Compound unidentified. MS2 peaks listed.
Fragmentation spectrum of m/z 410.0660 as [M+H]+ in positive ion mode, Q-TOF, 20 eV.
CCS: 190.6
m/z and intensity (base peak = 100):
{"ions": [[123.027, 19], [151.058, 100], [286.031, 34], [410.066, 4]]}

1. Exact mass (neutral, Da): 409.0573
2. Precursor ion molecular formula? C19H21ClNO3S2+
3. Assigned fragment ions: 286.031 C12H13ClNO3S+, 151.058 C9H11S+, 123.027 C7H7S+
4. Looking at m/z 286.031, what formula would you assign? C12H13ClNO3S+
5. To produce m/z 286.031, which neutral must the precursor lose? C7H8S
6. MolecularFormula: C19H20ClNO3S2
7. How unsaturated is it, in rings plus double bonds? 10
8. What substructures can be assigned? amide; sulfone; thioether; benzene ring; aryl chloride
9. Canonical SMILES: Cc1ccc(SCCNC(=O)C2(S(=O)(=O)c3ccc(Cl)cc3)CC2)cc1
